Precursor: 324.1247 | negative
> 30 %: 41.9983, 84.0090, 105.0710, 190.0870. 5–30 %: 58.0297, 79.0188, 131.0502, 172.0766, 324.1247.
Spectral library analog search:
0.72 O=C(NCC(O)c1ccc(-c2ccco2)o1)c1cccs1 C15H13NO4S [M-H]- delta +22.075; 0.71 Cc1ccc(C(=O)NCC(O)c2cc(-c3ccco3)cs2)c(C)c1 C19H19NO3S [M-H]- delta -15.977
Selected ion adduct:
[M-H]-
Candidate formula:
C19H19NO4
Note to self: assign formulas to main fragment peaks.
190.0870 C11H12NO2-; 105.0710 C8H9-; 84.0090 C3H2NO2-
Diagnostic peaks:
41.9983 = cyanate
rdbe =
11
Candidate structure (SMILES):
Cc1cccc(CC(=O)NCC(O)c2ccc(-c3ccco3)o2)c1
Instrument:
Orbitrap ID-X, MSn scans merged into one pseudo-MS2
Energy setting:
NCE 15/20/40/60 merged
